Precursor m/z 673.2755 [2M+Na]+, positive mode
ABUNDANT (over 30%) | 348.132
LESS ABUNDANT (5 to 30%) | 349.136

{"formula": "C18H19N3O3", "fragments": "348.132 C18H19N3NaO3+", "instrument": "Bruker timsTOF Pro 2", "collision_energy": "40 eV", "ccs": "247.4"}
